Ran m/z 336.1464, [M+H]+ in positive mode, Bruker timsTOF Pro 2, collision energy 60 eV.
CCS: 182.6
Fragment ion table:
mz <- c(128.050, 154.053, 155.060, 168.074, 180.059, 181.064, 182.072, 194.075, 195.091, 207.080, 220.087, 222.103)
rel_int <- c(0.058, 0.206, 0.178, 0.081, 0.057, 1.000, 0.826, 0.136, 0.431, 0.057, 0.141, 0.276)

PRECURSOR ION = C18H18N5O2+
FORMULA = C18H17N5O2
RDBE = 13
GROUPS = alcohol, aniline nitrogen, nitrile, benzene ring, pyridine, pyrrolidine, pyrazole
SMILES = Cn1cc(OC2CN(c3c(C#N)cnc4ccccc34)CC2O)cn1
